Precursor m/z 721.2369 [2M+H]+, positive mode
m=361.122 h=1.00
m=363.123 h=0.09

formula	C18H20N2O4S
instrument	Bruker timsTOF Pro 2
collision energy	20 eV
ccs	259.1
